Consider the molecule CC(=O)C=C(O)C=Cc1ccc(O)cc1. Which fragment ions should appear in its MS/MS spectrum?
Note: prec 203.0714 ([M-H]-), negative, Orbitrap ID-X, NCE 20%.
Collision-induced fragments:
short, 0-5%:
83.0139
medium, 5-30%:
203.0711	161.0610	145.0297
tall, 30-100%:
119.0503
